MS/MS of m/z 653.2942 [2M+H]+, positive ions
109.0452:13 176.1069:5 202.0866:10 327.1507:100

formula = C19H19FN2O2
diagnostic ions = 109.0452 = fluorobenzyl
rdbe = 11
smiles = O=C(NCc1ccccc1F)c1ccc(N2CCCCC2=O)cc1
name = N-[(2-fluorophenyl)methyl]-4-(2-oxopiperidin-1-yl)benzamide
instrument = Bruker timsTOF Pro 2
collision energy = 20/40/60 eV combined
ccs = 247.7
